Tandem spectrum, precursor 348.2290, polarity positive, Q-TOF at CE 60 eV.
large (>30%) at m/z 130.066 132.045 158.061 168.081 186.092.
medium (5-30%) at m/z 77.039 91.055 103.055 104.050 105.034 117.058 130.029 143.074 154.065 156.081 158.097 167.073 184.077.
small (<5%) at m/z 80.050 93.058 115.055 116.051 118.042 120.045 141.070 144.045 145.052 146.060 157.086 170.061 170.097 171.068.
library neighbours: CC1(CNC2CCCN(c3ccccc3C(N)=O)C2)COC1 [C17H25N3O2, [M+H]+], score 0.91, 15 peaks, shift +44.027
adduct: [M+H]+
candidate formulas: C19H29N3O3 (+2.4 ppm), C14H30ClN7O (+4.9 ppm), C19H29F4N (-5.4 ppm), C12H26FN9O2 (+6.8 ppm), C17H28F3N3O (+9.4 ppm); 19 CHNOPSFCl formulas within 10 ppm
formula: C19H29N3O3
precursor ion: C19H30N3O3+
fragments: 186.092 C12H12NO+, 168.081 C12H10N+, 158.061 C10H8NO+
rdbe: 7
smiles: COC1(CNC2CCCN(c3ccccc3C(N)=O)C2)CCOCC1
